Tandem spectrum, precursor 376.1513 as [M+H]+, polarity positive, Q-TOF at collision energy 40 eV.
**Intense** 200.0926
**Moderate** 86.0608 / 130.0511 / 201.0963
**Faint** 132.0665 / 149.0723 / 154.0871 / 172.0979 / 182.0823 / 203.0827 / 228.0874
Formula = C18H21N3O6
Name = 4-{4-[3-(4-methoxyphenyl)-1,2,4-oxadiazol-5-yl]butanoyl}morpholine-2-carboxylic acid
Smiles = COc1ccc(-c2noc(CCCC(=O)N3CCOC(C(=O)O)C3)n2)cc1
